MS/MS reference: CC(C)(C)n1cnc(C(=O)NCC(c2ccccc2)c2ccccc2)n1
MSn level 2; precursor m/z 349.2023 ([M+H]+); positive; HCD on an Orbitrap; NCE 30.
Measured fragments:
**intense [over 30%]** 181.1012 [C14H13+] 113.0458 [C3H5N4O+]
**moderate [5 to 30%]** 293.1398 [C17H17N4O+] 215.0929 [C11H11N4O+]
**faint [up to 5%]** 57.0699 [C4H9+] 70.0400 [C2H4N3+] 166.0779 [C13H10+]
